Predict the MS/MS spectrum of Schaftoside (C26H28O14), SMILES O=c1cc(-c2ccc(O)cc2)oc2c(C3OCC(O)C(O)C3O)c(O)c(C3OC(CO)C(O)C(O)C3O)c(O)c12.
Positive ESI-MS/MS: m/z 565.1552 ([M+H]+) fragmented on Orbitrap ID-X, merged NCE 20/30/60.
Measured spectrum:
547.1454 (155, C26H27O13+), 529.1343 (263, C26H25O12+), 511.1236 (371, C26H23O11+), 427.1031 (999, C22H19O9+), 409.0923 (937, C22H17O8+), 391.0818 (600, C22H15O7+), 379.0819 (601, C21H15O7+), 363.0869 (148, C21H15O6+), 355.0816 (159, C19H15O7+), 351.0871 (187, C20H15O6+), 349.0710 (207, C20H13O6+), 337.0711 (249, C19H13O6+), 335.0919 (163), 333.0764 (170), 325.0712 (336, C18H13O6+), 321.0763 (367, C19H13O5+), 309.0766 (149, C18H13O5+), 307.0607 (279, C18H11O5+), 295.0607 (497, C17H11O5+), 121.0281 (285)
